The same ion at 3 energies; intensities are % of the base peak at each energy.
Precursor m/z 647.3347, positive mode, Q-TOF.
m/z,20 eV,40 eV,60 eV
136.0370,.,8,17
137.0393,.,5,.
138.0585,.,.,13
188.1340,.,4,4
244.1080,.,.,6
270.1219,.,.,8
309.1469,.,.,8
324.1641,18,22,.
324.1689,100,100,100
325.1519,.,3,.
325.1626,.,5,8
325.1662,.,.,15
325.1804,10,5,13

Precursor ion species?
[2M+H]+
Write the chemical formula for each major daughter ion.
324.1689 C19H22N3O2+
Top-ranked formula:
C19H21N3O2
Annotated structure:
Cn1cc(C(=O)N2CCN(CC3CC3)c3ccccc32)ccc1=O
